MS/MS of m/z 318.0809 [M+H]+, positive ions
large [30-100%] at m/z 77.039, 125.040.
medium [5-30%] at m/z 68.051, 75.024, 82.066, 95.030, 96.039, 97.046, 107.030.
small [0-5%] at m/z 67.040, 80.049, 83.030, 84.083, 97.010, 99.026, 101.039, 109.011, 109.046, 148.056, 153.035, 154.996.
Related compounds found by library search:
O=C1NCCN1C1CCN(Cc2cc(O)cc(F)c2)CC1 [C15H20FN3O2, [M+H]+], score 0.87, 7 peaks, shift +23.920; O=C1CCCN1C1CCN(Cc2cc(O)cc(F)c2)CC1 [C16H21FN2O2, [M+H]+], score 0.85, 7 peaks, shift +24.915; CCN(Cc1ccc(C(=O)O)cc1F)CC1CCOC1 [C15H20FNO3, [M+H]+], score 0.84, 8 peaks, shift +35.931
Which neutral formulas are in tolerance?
C13H16FNO5S (+1.0 ppm), C12H15NO9 (-3.3 ppm), C19H12ClN3 (+5.2 ppm), C10H15ClF3N3O3 (-5.6 ppm), C11H16ClN5O2S (+7.3 ppm); 55 CHNOPSFCl formulas within 10 ppm
What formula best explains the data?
C13H16FNO5S
Annotate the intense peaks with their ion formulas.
125.040 C7H6FO+, 107.030 C7H4F+, 97.046 C6H6F+, 95.030 C6H4F+, 82.066 C5H8N+
Neutral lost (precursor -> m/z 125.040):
C6H11NO4S
Sum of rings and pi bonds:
6
Can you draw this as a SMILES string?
CCC1(O)CN(S(=O)(=O)c2cc(C(=O)O)cc(F)c2C)C1
Instrument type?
Bruker timsTOF Pro 2
Energy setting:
60 eV
Collision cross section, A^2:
169.4
